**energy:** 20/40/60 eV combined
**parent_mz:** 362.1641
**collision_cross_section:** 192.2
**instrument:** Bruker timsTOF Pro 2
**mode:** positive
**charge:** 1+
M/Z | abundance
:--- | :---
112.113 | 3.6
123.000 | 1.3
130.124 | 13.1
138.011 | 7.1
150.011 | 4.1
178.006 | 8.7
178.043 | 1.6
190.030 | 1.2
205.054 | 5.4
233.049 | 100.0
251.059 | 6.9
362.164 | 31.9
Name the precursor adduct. [M+H]+. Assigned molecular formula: C19H24ClN3O2. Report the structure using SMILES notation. C(O)C1CCN(C(=O)c2nc(-c3ccc(Cl)cc3)[nH]c2CC)C(C)C1.
